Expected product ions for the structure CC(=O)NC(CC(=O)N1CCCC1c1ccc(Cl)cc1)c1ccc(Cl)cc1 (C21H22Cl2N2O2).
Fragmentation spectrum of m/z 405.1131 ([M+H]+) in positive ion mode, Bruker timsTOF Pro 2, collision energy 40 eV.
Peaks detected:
tall, above 30% of base peak: m/z 140.0268	165.0109	165.0472
medium, 5-30%: m/z 125.0157	129.0706	130.0783	137.0158	180.0585	182.0499	208.0534
short, below 5%: m/z 138.9950	139.0315
Collision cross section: 197.3
